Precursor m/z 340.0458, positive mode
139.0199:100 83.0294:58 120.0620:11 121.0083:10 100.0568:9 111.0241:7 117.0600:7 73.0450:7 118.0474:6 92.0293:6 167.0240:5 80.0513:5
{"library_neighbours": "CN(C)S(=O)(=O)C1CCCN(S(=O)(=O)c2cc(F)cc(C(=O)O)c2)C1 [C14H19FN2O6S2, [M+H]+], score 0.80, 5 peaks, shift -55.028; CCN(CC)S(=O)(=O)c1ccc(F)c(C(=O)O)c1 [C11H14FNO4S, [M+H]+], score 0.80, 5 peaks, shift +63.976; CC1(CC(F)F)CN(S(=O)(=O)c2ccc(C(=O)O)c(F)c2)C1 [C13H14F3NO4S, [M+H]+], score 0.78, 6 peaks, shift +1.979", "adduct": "[M+H]+", "neutral_mass": "339.0388", "formula": "C12H12F3NO5S", "precursor_ion": "C12H13F3NO5S+", "fragments": "121.0083 C7H2FO+; 120.0620 C5H8F2N+; 111.0241 C6H4FO+; 100.0568 C5H7FN+; 83.0294 C5H4F+", "smiles": "O=C(O)c1ccc(S(=O)(=O)N2CCC(O)C(F)(F)C2)cc1F", "instrument": "Bruker timsTOF Pro 2", "collision_energy": "40 eV", "ccs": "167.9"}
